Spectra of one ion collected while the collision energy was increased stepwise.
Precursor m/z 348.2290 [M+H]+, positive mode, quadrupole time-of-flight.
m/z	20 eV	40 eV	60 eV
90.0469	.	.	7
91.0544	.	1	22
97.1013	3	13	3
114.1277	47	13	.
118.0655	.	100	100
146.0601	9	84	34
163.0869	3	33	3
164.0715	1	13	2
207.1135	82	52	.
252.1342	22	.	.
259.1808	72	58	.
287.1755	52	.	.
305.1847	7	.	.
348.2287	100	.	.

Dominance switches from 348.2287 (C19H30N3O3+) to 118.0655 (C8H8N+) across the collision energy range.
Q: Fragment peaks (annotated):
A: 287.1755 C17H23N2O2+, 259.1808 C16H23N2O+, 252.1342 C12H18N3O3+, 207.1135 C11H15N2O2+, 163.0869 C9H11N2O+, 146.0601 C9H8NO+, 118.0655 C8H8N+, 114.1277 C7H16N+
Q: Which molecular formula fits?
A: C19H29N3O3
Q: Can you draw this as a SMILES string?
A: CC1CCC(NC(=O)CNc2ccc(CC(=O)NCCO)cc2)CC1
